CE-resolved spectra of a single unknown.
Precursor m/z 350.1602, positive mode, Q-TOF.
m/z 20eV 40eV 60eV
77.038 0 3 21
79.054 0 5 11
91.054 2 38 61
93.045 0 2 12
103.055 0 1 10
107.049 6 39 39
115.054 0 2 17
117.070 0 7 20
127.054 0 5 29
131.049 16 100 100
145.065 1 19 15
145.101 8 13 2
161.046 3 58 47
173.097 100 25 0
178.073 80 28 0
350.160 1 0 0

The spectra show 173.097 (C12H13O+) as the strongest signal at low energy, with 131.049 (C9H7O+) taking its place at high energy.
1. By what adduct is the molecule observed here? [M+H]+
2. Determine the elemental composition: C19H19N5O2
3. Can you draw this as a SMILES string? Cc1ccnc2nc(C(=O)NC3CC4(CCC4)Oc4ccccc43)nn12
